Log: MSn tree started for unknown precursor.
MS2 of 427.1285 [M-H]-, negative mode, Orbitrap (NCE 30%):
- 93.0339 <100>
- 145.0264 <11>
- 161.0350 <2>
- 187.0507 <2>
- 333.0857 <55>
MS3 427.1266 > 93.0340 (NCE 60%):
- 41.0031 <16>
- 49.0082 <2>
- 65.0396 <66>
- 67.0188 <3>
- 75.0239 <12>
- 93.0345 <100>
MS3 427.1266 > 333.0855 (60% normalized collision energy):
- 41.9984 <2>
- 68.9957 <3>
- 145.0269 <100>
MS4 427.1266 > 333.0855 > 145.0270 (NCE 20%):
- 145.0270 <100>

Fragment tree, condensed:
C23H18F3N2O3- -(C17H13F3N2O2)-> C6H5O-
C23H18F3N2O3- -(C6H6O)-> C17H12F3N2O2- -(C10H8N2O2)-> C7H4F3-
Formula: C23H19F3N2O3
Smiles: O=C(NCCOc1ccccc1)c1ccccc1NC(=O)c1ccccc1C(F)(F)F
